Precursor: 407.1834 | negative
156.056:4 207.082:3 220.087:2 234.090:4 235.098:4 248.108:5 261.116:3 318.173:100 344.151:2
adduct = [M+HCOO]-
formula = C20H22N6O
precursor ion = C21H23N6O3-
smiles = CCc1cc(N2CCC(NC(N)=O)CC2)n2c(nc3ccccc32)c1C#N
instrument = Bruker timsTOF Pro 2
collision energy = 40 eV
ccs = 199.3
